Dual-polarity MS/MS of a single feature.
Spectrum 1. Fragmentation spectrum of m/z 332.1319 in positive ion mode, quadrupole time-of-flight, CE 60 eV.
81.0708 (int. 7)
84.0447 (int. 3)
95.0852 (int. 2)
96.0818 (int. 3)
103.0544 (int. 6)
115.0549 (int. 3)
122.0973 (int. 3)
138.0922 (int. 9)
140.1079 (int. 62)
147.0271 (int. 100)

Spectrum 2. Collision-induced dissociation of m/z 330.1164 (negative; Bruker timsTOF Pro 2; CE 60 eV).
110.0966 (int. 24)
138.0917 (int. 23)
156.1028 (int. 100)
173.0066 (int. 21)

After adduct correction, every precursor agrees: 331.1246 from 332.1319 as [M+H]+; 331.1237 from 330.1164 as [M-H]-.
FORMULA: C18H21NO3S
FRAGMENTS: from the [M-H]- precursor, 173.0066 C10H5OS-, 156.1028 C8H14NO2-, 138.0917 C8H12NO-, 110.0966 C7H12N-
SMILES: O=C(O)CCC1CCCCN1C(=O)Cc1csc2ccccc12
NAME: 3-{1-[2-(1-benzothiophen-3-yl)acetyl]piperidin-2-yl}propanoic acid
